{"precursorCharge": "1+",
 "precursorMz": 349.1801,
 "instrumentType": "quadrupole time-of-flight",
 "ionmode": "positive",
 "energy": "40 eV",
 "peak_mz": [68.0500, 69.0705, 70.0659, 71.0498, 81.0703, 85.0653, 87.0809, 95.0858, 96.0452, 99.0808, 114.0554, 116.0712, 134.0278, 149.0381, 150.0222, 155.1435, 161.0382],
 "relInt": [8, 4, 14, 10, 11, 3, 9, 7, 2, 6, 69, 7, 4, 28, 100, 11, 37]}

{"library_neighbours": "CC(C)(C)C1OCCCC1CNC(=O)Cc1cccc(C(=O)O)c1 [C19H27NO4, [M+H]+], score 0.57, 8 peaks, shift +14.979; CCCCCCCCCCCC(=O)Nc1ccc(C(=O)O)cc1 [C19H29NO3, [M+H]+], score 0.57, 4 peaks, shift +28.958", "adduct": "[M+H]+", "candidate_formulas": "C10H27Cl2FN8 (+2.4 ppm), C15H28N2O5S (+2.7 ppm), C11H27F2N4O4P (-2.8 ppm), C18H33ClS2 (+4.6 ppm); 51 CHNOPSFCl formulas within 10 ppm", "formula": "C15H28N2O5S", "precursor_ion": "C15H29N2O5S+", "rdbe": "3", "smiles": "CC(C)(C)C1OCCCC1CNS(=O)(=O)N1CCCC1C(=O)O"}
